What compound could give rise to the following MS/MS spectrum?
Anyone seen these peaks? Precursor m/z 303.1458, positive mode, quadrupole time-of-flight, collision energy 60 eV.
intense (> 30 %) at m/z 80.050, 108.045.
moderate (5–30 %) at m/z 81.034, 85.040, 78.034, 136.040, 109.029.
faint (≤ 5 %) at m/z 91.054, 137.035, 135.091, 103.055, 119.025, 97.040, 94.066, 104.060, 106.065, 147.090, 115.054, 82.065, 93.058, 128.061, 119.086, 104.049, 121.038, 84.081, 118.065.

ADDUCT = [M+H]+
NEUTRAL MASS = 302.1379
PRECURSOR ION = C15H19N4O3+
FRAGMENTS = 108.045 C6H6NO+, 85.040 C3H5N2O+, 81.034 C5H5O+, 80.050 C5H6N+, 78.034 C5H4N+
FORMULA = C15H18N4O3
RDBE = 9
GROUPS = amide, pyrazole
SMILES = O=C(NC1CCCC1Oc1cn[nH]c1)c1ocnc1C1CC1
NAME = 4-cyclopropyl-N-[(1S,2R)-2-(1H-pyrazol-4-yloxy)cyclopentyl]-1,3-oxazole-5-carboxamide
